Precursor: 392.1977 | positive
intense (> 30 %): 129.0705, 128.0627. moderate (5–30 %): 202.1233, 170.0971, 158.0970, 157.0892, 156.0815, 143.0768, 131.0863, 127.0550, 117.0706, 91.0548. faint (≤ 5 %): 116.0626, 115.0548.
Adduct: [M+H]+
Formula: C23H25N3O3
Fragments: 202.1233 C13H16NO+, 158.0970 C11H12N+, 156.0815 C11H10N+, 131.0863 C10H11+, 129.0705 C10H9+, 128.0627 C10H8+, 127.0550 C10H7+, 117.0706 C9H9+
Rdbe: 13
Smiles: CCOc1ccc(-c2noc(CN3CCOC4(CCc5ccccc54)C3)n2)cc1
Instrument: Bruker timsTOF Pro 2
Collision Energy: 60 eV
Ccs: 203.3
